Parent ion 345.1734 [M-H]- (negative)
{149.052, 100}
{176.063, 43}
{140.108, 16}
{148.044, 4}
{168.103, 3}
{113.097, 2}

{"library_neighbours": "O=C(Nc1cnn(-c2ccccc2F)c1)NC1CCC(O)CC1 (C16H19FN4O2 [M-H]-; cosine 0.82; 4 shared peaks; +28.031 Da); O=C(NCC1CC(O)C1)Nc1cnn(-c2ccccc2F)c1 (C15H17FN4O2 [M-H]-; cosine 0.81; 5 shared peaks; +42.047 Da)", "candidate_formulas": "C18H23FN4O2 (+0.5 ppm), C13H26F4N4S (-2.2 ppm), C15H24F2N4O3 (-2.8 ppm), C15H29F3O3S (+5.0 ppm), C21H30S2 (+5.2 ppm); 42 CHNOPSFCl formulas within 10 ppm", "formula": "C18H23FN4O2", "fragments": "176.063 C9H7FN3-, 168.103 C9H14NO2-, 140.108 C8H14NO-", "smiles": "CC(C)(C)C(=O)NCCCC(=O)Nc1cc(F)ccc1-n1cccn1", "name": "4-(2,2-dimethylpropanamido)-N-[5-fluoro-2-(1H-pyrazol-1-yl)phenyl]butanamide", "instrument": "Bruker timsTOF Pro 2", "collision_energy": "40 eV", "ccs": "183.9"}
